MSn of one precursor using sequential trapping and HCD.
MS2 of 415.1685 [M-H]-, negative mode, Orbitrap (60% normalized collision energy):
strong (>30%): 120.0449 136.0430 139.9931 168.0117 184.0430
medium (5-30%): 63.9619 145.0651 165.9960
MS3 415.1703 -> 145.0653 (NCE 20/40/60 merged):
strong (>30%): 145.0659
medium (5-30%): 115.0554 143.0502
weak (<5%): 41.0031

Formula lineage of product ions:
C22H27N2O4S- -(C12H18N2O3S)-> C10H9O-
1. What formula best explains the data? C22H28N2O4S
2. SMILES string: CCN(CC)S(=O)(=O)c1ccc(CNC(=O)C2(O)CCc3ccccc3C2)cc1
